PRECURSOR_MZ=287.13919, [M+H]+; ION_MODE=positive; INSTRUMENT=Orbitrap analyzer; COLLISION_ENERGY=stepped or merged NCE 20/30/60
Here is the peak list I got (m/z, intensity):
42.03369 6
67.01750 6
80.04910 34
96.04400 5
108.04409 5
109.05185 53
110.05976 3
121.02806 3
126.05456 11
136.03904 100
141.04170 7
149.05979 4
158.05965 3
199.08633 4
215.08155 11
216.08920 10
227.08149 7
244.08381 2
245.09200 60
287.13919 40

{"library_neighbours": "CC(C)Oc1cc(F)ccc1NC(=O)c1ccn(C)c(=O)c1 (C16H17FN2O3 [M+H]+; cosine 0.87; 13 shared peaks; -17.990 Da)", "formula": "C16H18N2O3", "smiles": "CC(C)Oc1ccccc1NC(=O)c1ccn(C)c(=O)c1"}
